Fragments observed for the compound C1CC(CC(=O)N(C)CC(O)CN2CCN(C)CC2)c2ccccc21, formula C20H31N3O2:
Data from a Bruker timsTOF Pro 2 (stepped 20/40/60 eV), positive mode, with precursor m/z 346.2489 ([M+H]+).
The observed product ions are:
<peaks>
70.0653|10.8
115.0545|12.7
117.0703|83.3
130.0868|9.4
139.1236|24.2
246.1495|30.1
328.2381|18.0
346.2491|100.0
</peaks>
CCS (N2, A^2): 178.9
